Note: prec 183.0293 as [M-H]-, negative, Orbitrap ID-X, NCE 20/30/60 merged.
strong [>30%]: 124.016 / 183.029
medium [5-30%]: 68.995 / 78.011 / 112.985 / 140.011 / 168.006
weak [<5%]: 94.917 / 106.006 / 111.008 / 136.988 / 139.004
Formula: C8H8O5
Smiles: COC(=O)c1cc(O)c(O)c(O)c1
Name: Methyl gallate
